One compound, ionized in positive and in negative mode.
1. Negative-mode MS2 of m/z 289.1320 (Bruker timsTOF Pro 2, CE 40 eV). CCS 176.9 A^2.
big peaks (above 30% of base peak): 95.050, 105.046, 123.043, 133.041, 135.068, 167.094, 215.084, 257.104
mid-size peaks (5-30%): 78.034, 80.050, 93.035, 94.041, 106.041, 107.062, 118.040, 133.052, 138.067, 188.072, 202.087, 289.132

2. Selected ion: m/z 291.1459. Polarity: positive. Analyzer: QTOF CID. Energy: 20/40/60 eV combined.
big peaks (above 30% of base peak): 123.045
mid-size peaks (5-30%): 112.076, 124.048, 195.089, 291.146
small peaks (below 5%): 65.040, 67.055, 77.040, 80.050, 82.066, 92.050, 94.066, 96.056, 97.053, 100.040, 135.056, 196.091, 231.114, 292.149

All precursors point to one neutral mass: 290.1393 from 289.1320 as [M-H]-, 290.1386 from 291.1459 as [M+H]+.
Question: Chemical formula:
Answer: C14H18N4O3
Question: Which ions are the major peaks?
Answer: from the [M+H]+ precursor, 195.089 C8H11N4O2+; 123.045 C7H7O2+; 112.076 C6H10NO+; 96.056 C4H6N3+; 80.050 C5H6N+
Question: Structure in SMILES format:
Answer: COC1CN(C(=O)c2oc(C)cc2C)CC1c1c[nH]nn1
Question: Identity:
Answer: 4-[(3S,4S)-1-(3,5-dimethylfuran-2-carbonyl)-4-methoxypyrrolidin-3-yl]-1H-1,2,3-triazole
